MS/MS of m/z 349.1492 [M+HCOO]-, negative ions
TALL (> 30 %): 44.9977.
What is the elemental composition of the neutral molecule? C13H19F3N4O. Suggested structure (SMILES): c1nn(C)cc1CC(=O)NC1CCN(CC(F)(F)F)CC1. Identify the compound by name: 2-(1-methyl-1H-pyrazol-4-yl)-N-[1-(2,2,2-trifluoroethyl)piperidin-4-yl]acetamide. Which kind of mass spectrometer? Orbitrap ID-X. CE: 20% (normalized).
